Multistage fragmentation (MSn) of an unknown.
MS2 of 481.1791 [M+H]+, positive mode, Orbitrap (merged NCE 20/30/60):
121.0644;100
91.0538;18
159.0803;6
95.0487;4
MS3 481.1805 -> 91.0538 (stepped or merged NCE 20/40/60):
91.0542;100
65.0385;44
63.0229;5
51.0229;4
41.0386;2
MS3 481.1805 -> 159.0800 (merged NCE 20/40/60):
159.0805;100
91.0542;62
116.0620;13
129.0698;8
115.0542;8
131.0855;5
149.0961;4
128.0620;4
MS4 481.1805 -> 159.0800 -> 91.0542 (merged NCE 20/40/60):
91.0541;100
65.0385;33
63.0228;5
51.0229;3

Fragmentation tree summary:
C26H29N2O5S+ -(C19H22N2O5S)-> C7H7+
C26H29N2O5S+ -(C15H18N2O4S)-> C11H11O+ -(C4H4O)-> C7H7+
Empirical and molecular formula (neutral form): C26H28N2O5S. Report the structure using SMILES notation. COc1cccc(CN(C(=O)c2cc(-c3ccc4c(c3)CCCC4)on2)C2CCS(=O)(=O)C2)c1.
